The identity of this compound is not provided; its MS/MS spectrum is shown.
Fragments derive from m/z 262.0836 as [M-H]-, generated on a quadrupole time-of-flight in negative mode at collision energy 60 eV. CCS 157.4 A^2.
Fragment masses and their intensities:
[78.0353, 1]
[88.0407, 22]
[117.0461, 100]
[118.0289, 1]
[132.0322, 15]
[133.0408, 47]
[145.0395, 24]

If [M-H]- is correct, the neutral compound is 262.0836 + 1.0073 = 263.0909 Da.
Within 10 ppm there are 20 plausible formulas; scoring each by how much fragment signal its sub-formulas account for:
C12H13N3O4 +1.0 ppm, 100%
C8H17F3NO3P +4.0 ppm, 99%
C10H18NO5P -5.3 ppm, 99%
C11H18ClNO4 -5.9 ppm, 99%
C10H10FN7O -8.4 ppm, 100%
Coverage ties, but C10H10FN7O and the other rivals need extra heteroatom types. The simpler C12H13N3O4 is right (+1.0 ppm; RDBE 8).
What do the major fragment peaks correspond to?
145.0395 C8H5N2O-, loss of C4H7NO3
133.0408 C7H5N2O-, loss of C5H7NO3
117.0461 C7H5N2-, loss of C5H7NO4
88.0407 C3H6NO2-, loss of C9H6N2O2
Note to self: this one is CC(NC(=O)Cn1c(=O)[nH]c2ccccc21)C(=O)O, C12H13N3O4.
